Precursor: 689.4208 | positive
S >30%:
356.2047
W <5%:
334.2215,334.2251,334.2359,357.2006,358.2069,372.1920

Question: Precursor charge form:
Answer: [2M+Na]+
Question: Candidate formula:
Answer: C17H27N5O2
Question: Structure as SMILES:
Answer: COC1CC(C(=O)N2CCCC2)N(Cc2nnc3n2CCCC3)C1
Question: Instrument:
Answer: Bruker timsTOF Pro 2
Question: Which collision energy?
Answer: stepped 20/40/60 eV
Question: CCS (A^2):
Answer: 251.8
